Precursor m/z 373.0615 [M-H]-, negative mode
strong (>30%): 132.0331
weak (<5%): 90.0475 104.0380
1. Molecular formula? C16H14N4O5S
2. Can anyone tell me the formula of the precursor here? C16H13N4O5S-
3. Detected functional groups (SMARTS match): carboxylic acid; sulfone; methoxy; benzene ring
4. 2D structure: COc1ccccc1-n1nnnc1S(=O)(=O)Cc1ccc(C(=O)O)cc1
5. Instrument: Bruker timsTOF Pro 2
6. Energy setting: 60 eV
7. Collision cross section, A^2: 177.3
